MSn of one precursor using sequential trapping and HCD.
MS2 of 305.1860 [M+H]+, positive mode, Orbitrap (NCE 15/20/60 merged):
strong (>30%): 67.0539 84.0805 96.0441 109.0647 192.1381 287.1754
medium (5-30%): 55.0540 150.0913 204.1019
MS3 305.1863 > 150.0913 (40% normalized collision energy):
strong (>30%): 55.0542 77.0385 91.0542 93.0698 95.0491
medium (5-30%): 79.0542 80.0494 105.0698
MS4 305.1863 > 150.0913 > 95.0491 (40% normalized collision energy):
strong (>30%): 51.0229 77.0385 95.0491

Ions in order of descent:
C17H25N2O3+ -(C8H13NO2)-> C9H12NO+ -(C3H5N)-> C6H7O+
Give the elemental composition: C17H24N2O3. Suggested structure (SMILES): CC(O)(CC(=O)N1CCC(Oc2ccccn2)CC1)C1CC1.
